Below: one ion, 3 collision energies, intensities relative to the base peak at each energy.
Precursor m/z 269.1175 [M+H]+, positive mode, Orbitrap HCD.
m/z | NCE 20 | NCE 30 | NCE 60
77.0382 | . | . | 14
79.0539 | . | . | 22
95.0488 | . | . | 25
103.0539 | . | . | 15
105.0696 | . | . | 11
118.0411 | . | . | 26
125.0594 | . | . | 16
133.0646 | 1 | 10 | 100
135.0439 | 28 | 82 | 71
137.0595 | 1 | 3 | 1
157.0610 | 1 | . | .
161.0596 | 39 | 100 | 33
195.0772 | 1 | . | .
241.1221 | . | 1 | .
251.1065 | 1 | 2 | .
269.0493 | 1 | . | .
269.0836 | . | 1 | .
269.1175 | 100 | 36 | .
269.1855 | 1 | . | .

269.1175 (C17H17O3+) is most intense at low collision energy but is overtaken by 133.0646 (C9H9O+) at high collision energy.
Write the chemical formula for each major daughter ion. 161.0596 C10H9O2+, 135.0439 C8H7O2+, 133.0646 C9H9O+, 118.0411 C8H6O+, 105.0696 C8H9+, 103.0539 C8H7+, 95.0488 C6H7O+, 79.0539 C6H7+. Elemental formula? C17H16O3. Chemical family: Linear 1,3-diarylpropanoids / Chalcones and dihydrochalcones. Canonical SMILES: COc1ccc(C=CC(=O)c2ccc(OC)cc2)cc1. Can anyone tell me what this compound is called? 4,4'-Dimethoxychalcone.
